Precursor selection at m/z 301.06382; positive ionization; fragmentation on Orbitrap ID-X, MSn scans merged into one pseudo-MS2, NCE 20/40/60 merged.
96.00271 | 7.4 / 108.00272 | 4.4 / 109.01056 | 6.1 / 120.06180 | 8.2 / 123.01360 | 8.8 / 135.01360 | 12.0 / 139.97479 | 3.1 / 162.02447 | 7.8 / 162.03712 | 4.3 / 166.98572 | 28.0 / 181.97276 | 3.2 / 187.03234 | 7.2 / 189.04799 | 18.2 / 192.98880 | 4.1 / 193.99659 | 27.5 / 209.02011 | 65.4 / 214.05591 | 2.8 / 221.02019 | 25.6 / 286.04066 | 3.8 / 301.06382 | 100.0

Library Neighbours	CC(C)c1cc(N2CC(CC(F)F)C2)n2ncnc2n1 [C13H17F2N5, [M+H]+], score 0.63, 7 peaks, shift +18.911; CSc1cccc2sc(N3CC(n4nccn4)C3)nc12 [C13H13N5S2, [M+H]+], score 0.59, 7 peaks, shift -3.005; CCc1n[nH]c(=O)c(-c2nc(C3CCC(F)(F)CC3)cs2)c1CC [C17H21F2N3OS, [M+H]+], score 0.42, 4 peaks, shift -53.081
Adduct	[M+H]+
Neutral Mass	300.0566
Candidate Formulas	C13H14F2N2S2 (-0.3 ppm), C10H13ClN6OS (+1.8 ppm), C8H15ClFN4O3P (+3.7 ppm); 34 CHNOPSFCl formulas within 5 ppm
Formula	C13H14F2N2S2
Smiles	N1(c2nc3c(SC)cccc3s2)CCC(F)(F)CC1
